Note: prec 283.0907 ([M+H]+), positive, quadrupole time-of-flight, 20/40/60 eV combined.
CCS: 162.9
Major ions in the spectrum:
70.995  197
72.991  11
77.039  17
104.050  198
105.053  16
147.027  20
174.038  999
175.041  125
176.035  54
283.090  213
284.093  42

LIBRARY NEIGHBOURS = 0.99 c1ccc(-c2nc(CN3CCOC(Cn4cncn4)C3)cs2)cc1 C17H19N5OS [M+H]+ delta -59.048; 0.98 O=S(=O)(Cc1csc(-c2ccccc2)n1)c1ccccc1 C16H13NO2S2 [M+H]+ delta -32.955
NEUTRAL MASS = 282.0827
FORMULA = C16H14N2OS
RDBE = 11
SMILES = Cc1ccc(OCc2csc(-c3ccccc3)n2)nc1
